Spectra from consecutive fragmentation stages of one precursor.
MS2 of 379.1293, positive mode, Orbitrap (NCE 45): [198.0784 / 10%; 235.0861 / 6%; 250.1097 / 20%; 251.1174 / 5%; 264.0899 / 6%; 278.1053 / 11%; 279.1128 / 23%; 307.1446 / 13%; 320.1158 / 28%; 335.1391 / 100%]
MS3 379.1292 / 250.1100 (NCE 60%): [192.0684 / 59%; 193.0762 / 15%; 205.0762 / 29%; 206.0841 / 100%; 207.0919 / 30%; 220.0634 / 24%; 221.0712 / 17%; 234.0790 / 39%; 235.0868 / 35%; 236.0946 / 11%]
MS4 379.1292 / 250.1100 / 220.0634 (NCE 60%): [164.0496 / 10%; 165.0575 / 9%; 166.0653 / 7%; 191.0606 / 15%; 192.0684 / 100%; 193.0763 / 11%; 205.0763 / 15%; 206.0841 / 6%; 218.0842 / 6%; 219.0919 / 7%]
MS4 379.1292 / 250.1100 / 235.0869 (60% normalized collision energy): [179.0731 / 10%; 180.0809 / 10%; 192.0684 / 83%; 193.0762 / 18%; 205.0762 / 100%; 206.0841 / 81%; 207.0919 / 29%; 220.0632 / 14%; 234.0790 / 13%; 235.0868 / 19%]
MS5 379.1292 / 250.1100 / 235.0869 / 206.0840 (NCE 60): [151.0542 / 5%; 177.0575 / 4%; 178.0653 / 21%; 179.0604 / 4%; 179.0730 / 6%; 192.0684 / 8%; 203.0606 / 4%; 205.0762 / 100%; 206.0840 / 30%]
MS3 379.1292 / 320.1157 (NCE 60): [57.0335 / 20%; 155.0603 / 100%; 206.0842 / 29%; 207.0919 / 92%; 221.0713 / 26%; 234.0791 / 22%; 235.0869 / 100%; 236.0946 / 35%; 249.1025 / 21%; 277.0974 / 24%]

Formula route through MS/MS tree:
C21H19N2O5+, minus C5H5O4 gives C16H14N2O+, minus C2H6 gives C14H8N2O+
C21H19N2O5+, minus C5H5O4 gives C16H14N2O+, minus CH3 gives C15H11N2O+, minus CHO gives C14H10N2+
C21H19N2O5+, minus C2H3O2 gives C19H16N2O3+
{"adduct": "[M+H]+", "formula": "C21H18N2O5", "class": "Alkaloids and derivatives / Camptothecins", "np_class": "Alkaloids > Tryptophan alkaloids > Pyrroloquinoline alkaloids", "name": "9-Methoxycamptothecin", "smiles": "CCC1(O)C(=O)OCc2c1cc1n(c2=O)Cc2cc3c(OC)cccc3nc2-1", "main_family": "Icacinaceae"}
